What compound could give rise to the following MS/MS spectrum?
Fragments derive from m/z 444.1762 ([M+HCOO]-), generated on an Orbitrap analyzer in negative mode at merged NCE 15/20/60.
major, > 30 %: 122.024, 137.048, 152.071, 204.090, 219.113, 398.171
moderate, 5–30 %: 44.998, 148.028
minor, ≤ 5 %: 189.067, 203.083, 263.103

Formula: C21H25N3O5
Smiles: COc1cccc(NC(=O)Nc2ccc3c(c2)N(C)C(=O)C(C)(C)CO3)c1OC
